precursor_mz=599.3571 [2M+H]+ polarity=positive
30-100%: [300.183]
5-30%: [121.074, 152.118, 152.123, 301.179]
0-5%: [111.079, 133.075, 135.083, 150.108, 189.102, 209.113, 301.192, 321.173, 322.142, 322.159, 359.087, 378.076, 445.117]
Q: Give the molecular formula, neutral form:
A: C16H21N5O
Q: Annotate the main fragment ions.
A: 300.183 C16H22N5O+; 189.102 C11H13N2O+; 152.118 C8H14N3+
Q: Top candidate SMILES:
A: O=C(C1CCc2cn[nH]c2C1)N1CCC(c2c[nH]cn2)CC1
Q: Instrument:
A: Bruker timsTOF Pro 2
Q: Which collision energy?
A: 20/40/60 eV combined
Q: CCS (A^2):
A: 243.9
